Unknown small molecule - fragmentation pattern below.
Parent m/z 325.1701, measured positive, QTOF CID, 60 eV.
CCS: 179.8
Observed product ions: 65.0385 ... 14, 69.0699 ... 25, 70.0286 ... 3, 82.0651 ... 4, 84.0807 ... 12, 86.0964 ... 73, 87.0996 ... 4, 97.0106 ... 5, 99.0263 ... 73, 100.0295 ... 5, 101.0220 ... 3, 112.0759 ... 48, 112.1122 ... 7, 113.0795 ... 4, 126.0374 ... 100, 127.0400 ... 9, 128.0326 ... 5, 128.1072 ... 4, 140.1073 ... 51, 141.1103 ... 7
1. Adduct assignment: [M+H]+
2. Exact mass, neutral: 324.1620
3. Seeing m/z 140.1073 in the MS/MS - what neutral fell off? C7H11N3OS
4. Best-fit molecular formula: C15H24N4O2S
5. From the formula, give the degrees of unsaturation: 6
6. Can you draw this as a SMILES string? CCc1cnc(CNC(=O)NCCC(=O)N2CCCCC2)s1
7. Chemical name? 3-[(5-ethyl-1,3-thiazol-2-yl)methyl]-1-[3-oxo-3-(piperidin-1-yl)propyl]urea
